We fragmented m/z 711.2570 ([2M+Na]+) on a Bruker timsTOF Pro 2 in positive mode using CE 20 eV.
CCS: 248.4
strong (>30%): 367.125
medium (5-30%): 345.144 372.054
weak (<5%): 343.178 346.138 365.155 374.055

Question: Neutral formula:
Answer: C16H19F3N2O3
